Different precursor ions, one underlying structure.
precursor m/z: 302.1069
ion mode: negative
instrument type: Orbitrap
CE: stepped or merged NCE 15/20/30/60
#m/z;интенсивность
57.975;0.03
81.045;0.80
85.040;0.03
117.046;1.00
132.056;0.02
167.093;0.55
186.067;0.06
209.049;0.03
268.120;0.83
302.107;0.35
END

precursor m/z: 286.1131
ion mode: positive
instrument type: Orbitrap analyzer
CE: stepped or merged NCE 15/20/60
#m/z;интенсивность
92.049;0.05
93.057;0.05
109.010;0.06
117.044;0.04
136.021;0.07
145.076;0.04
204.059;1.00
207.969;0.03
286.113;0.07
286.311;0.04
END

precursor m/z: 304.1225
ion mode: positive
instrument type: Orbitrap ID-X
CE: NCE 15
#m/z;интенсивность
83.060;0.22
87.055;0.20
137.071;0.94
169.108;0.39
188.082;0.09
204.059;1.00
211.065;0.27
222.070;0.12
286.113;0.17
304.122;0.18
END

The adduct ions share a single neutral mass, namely 303.1142 from 302.1069 as [M-H]-; 303.1164 from 286.1131 as [M+H-H2O]+; 303.1152 from 304.1225 as [M+H]+.
Question: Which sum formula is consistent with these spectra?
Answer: C14H17N5OS
Question: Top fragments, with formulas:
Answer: from the [M+H-H2O]+ precursor, 204.059 C10H10N3S+, 136.021 C7H6NS+, 117.044 C7H5N2+, 93.057 C6H7N+, 92.049 C6H6N+
Question: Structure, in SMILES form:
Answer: Cc1cnn(CCC(=O)NNC(=S)Nc2ccccc2)c1
Question: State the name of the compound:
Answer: 2-[3-(4-methyl-1H-pyrazol-1-yl)propanoyl]-N-phenylhydrazinecarbothioamide
